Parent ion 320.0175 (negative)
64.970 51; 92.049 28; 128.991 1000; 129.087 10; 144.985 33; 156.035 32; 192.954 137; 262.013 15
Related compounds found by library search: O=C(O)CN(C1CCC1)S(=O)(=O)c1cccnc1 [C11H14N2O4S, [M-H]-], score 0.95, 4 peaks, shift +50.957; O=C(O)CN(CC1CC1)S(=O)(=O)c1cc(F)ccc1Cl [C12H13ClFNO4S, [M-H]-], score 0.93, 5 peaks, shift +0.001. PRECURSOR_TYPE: [M-H]-. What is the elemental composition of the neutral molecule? C12H13ClFNO4S. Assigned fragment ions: 192.954 C6H3ClFO2S-, 128.991 C6H3ClF-, 64.970 HO2S-. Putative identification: 2-[N-(cyclopropylmethyl)-3-chloro-4-fluorobenzenesulfonamido]acetic acid. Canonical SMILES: O=C(O)CN(CC1CC1)S(=O)(=O)c1ccc(F)c(Cl)c1. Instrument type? Bruker timsTOF Pro 2. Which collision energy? 60 eV. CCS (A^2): 166.8.
